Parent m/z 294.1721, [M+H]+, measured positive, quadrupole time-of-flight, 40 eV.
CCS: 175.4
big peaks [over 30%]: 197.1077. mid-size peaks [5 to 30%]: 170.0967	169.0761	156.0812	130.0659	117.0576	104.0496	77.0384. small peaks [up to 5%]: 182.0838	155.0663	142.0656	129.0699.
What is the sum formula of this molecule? C17H19N5. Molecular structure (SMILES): Cc1nc(C)n(Cc2nn(-c3ccccc3)c3c2CCC3)n1.
